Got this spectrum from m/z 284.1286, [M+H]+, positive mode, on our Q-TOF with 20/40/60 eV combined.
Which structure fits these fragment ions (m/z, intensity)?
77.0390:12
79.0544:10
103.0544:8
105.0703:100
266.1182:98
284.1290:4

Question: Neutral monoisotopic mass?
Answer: 283.1208
Question: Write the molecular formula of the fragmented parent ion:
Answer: C17H18NO3+
Question: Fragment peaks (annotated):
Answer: 266.1182 C17H16NO2+, 105.0703 C8H9+, 77.0390 C6H5+
Question: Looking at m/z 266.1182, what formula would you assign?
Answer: C17H16NO2+
Question: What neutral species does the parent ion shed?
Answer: H2O (water) to 266.1182
Question: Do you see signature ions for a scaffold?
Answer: 77.0390 = phenyl
Question: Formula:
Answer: C17H17NO3
Question: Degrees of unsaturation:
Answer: 10
Question: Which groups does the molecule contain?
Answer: ester, benzene ring, pyridine
Question: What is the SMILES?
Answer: Cc1cccc(COC(=O)c2cc3c([nH]c2=O)CCC3)c1
Question: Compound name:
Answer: (3-methylphenyl)methyl 2-oxo-1H,2H,5H,6H,7H-cyclopenta[b]pyridine-3-carboxylate
